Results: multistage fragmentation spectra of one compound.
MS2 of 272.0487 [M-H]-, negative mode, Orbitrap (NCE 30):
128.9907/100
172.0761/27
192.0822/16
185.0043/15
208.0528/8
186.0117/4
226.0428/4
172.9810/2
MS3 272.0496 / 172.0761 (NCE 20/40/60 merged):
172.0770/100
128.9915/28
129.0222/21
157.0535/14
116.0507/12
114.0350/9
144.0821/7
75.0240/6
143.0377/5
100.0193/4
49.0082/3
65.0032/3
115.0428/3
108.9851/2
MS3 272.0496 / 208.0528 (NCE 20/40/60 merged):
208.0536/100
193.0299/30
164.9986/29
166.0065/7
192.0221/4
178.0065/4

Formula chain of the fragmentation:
C12H12ClFNO3-, minus CH2ClFO2 gives C11H10NO-
C12H12ClFNO3-, minus CHFO2 gives C11H11ClNO-
Question: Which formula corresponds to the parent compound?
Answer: C12H13ClFNO3
Question: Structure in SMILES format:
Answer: CCC(C(=O)O)N(C)C(=O)c1ccc(Cl)c(F)c1
